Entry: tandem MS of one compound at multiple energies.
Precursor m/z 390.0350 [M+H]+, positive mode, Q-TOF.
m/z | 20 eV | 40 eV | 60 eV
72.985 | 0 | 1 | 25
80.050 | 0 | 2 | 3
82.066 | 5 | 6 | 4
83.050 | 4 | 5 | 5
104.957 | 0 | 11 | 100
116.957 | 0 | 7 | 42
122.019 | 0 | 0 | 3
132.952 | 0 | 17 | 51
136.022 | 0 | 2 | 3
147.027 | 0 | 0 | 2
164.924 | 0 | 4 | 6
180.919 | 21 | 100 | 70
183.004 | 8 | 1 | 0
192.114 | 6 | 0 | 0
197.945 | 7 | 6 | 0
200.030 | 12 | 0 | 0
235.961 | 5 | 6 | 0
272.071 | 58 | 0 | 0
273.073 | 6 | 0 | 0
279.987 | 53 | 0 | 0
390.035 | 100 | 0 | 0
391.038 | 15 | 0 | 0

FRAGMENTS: 279.987 C9H11ClNO3S2+; 272.071 C10H14N3O4S+; 180.919 C4H2ClO2S2+; 116.957 C4H2ClS+
FORMULA: C14H16ClN3O4S2
SMILES: o1nc(C2CC2)nc1C1CCC(CNS(=O)(=O)c2ccc(Cl)s2)O1
NAME: 5-chloro-N-{[(2R,5S)-5-(3-cyclopropyl-1,2,4-oxadiazol-5-yl)oxolan-2-yl]methyl}thiophene-2-sulfonamide
